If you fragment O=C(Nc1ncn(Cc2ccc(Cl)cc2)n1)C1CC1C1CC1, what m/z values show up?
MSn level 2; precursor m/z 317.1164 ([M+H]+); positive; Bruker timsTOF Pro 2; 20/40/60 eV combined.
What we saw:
89.039 / 94 C7H5+
99.000 / 48
125.016 / 1000 C7H6Cl+
209.060 / 26 C9H10ClN4+
317.117 / 113 C16H18ClN4O+
Ion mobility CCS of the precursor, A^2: 183.5
